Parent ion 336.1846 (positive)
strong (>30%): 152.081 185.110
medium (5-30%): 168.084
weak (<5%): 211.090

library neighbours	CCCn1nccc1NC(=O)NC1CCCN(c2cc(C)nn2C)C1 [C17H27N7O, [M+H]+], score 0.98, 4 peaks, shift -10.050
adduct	[M+H]+
neutral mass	335.1780
formula	C16H25N5OS
fragments	185.110 C9H17N2S+; 168.084 C9H14NS+; 152.081 C7H10N3O+
smiles	CCc1cc(NC(=O)NC(C)c2nc(C(C)(C)C)cs2)n(C)n1
instrument	Orbitrap ID-X
collision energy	NCE 15%
